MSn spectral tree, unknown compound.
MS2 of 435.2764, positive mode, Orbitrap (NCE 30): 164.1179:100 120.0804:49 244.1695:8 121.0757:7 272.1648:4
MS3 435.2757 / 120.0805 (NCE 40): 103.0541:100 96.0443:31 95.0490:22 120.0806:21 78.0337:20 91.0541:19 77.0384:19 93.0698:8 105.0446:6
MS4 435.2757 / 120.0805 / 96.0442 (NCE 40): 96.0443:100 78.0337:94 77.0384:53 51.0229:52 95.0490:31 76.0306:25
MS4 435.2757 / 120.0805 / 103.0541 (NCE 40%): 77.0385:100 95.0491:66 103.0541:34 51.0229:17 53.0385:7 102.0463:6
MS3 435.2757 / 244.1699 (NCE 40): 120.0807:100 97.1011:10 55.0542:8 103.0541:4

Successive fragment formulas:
C26H35N4O2+, minus C18H25N3O2 gives C8H10N+, minus H3N gives C8H7+
C26H35N4O2+, minus C10H13N3O gives C16H22NO+
Q: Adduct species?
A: [M+H]+
Q: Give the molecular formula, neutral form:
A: C26H34N4O2
Q: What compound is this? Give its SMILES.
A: C(C(=O)NC(Cc1ccccc1)C(=O)N1CCN(c2ccccn2)CC1)C1CCCCC1
Q: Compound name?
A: 2-CYCLOHEXYL-N-{1-OXO-3-PHENYL-1-[4-(PYRIDIN-2-YL)PIPERAZIN-1-YL]PROPAN-2-YL}ACETAMIDE
